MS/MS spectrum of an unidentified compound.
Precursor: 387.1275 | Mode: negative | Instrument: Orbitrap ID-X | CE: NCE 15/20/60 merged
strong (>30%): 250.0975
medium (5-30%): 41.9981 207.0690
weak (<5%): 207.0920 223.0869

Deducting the [M-H]- adduct from the precursor gives 387.1275 + 1.0073 = 388.1348 Da.
formula_candidates=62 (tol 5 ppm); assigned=C22H17FN4O2; error=+3.1 ppm; rdbe=16
The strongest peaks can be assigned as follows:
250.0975 C15H12N3O-, loss of C7H4FNO
223.0869 C14H11N2O-, loss of C8H5FN2O
207.0920 C14H11N2-, loss of C8H5FN2O2
207.0690 C9H8FN4O-, loss of C13H8O
41.9981 CNO-, loss of C21H16FN3O; cyanate
Our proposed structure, O=C(Nc1ccccc1F)NC1N=C(c2ccccc2)c2ccccc2NC1=O, matches the formula C22H17FN4O2.
